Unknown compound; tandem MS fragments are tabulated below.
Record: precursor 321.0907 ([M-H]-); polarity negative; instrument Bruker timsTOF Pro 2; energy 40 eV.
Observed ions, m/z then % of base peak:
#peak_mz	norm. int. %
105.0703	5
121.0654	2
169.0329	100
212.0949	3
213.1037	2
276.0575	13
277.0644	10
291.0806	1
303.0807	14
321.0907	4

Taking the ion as [M-H]-, the neutral mass is 321.0907 + 1.0073 = 322.0980 Da.
65 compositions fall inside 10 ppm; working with C15H18N2O4S (-2.3 ppm; RDBE 8).
Subformula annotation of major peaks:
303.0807 C15H15N2O3S-, loss of water (H2O)
277.0644 C13H13N2O3S-, loss of C2H4O
276.0575 C13H12N2O3S-, loss of C2H5O
169.0329 C8H9O2S-, loss of C7H8N2O2
105.0703 C8H9-, loss of C7H8N2O4S
Possible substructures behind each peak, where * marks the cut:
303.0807 *CCn1cc(NS(=O)(=O)c2ccc(C)c(C)c2)ccc1=O
277.0644 *n1cc(NS(=O)(=O)c2ccc(C)c(C)c2)ccc1=O
276.0575 *n1cc(NS(=O)(=O)c2ccc(C)c(C)c2)ccc1=O
169.0329 *S(=O)(=O)c1ccc(C)c(C)c1
The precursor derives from N-[1-(2-hydroxyethyl)-6-oxo-1,6-dihydropyridin-3-yl]-3,4-dimethylbenzene-1-sulfonamide (C15H18N2O4S), SMILES c1cc(C)c(C)cc1S(=O)(=O)Nc1ccc(=O)n(CCO)c1.
